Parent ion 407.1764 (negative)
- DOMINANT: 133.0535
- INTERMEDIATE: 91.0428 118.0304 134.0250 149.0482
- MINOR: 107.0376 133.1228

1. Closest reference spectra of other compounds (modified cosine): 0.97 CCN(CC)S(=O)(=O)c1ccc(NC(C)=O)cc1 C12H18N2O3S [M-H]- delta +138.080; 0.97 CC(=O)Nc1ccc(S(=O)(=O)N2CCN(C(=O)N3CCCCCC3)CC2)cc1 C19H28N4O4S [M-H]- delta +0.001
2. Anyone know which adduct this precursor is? [M-H]-
3. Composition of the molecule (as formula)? C19H28N4O4S
4. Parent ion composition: C19H27N4O4S-
5. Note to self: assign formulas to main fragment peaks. 118.0304 C7H4NO-; 91.0428 C6H5N-
6. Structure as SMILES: CC(=O)Nc1ccc(S(=O)(=O)N2CCN(C(=O)N3CCC(C)CC3)CC2)cc1
7. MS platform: Bruker timsTOF Pro 2
8. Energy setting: 60 eV
9. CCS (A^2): 200.0
